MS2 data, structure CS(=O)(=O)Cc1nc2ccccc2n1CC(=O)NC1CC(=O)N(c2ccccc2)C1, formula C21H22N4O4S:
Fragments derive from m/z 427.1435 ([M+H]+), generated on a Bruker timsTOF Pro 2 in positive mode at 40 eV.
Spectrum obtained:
strong (>30%): 146.085 [C9H10N2+] 190.098 [C10H12N3O+]
medium (5-30%): 131.061 [C8H7N2+] 133.077 [C8H9N2+] 160.076 [C10H10NO+] 189.091 347.151 [C20H19N4O2+]
weak (<5%): 145.077 [C9H9N2+]
